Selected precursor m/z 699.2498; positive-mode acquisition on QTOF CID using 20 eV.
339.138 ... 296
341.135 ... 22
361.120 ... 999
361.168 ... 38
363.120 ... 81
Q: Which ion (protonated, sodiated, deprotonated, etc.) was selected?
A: [2M+Na]+
Q: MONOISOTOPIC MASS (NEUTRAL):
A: 338.1300
Q: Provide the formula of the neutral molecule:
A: C16H22N2O4S
